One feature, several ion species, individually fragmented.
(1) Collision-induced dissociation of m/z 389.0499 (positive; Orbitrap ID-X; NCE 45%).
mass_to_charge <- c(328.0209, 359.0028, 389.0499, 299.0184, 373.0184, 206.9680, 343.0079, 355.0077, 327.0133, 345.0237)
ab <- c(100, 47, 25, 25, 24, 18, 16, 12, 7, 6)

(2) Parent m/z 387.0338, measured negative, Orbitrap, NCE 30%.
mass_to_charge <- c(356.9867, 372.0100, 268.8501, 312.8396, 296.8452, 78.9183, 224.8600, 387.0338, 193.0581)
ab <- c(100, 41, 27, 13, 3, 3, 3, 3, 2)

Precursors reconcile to 388.0426 from 389.0499 as [M+H]+, 388.0411 from 387.0338 as [M-H]-.
{"formula": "C18H17BrN2O3", "fragments": "from the [M+H]+ precursor, 373.0184 C17H14BrN2O3+; 359.0028 C16H12BrN2O3+; 328.0209 C16H13BrN2O+; 299.0184 C15H12BrN2+; 206.9680 C9H6BrN+", "smiles": "COc1cc(Nc2ccnc3ccc(Br)cc23)cc(OC)c1OC", "name": "SGC-GAK-1"}
